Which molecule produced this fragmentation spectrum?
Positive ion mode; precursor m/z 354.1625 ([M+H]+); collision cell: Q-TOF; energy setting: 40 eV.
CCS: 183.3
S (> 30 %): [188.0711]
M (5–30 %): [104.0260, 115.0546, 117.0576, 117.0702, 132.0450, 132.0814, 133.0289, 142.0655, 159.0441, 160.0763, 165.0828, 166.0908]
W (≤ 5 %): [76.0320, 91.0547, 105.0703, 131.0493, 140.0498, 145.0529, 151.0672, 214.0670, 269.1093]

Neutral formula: C20H20FN3O2. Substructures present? amide, aniline nitrogen, benzene ring, aryl fluoride. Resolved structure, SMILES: c1cc(C(=O)NC2CC2)cc(C(=O)N2CCN(C)c3ccc(F)cc32)c1. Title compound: N-cyclopropyl-3-(7-fluoro-4-methyl-1,2,3,4-tetrahydroquinoxaline-1-carbonyl)benzamide.
